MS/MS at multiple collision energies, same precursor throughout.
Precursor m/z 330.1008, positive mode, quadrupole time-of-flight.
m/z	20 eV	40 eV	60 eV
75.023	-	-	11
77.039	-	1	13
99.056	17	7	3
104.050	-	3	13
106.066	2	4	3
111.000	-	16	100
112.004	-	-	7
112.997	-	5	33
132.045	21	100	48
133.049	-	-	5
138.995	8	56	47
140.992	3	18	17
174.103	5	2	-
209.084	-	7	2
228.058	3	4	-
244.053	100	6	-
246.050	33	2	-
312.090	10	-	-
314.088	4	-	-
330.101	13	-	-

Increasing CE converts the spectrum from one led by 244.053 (C14H11ClNO+) to one led by 111.000 (C6H4Cl+).
Adduct	[M+H]+
Formula	C17H16ClN3O2
Smiles	c1cccc(CN2CCNC2=O)c1NC(=O)c1cccc(Cl)c1
